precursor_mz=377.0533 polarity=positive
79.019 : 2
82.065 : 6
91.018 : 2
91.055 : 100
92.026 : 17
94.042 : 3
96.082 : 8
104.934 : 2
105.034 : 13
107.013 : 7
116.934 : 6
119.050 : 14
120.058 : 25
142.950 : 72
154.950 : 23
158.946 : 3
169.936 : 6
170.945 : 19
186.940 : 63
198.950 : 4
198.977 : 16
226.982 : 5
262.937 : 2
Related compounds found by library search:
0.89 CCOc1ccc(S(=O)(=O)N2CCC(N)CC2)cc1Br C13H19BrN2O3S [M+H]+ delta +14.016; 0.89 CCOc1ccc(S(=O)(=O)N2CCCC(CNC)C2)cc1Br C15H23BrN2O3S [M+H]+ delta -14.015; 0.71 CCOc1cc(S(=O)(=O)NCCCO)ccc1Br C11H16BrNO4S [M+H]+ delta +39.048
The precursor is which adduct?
[M+H]+
Which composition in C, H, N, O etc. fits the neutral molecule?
C14H21BrN2O3S
Output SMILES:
CCOc1ccc(S(=O)(=O)N2CCC(N)CC2C)cc1Br
MS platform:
Bruker timsTOF Pro 2
Which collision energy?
60 eV
Collision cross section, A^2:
183.2
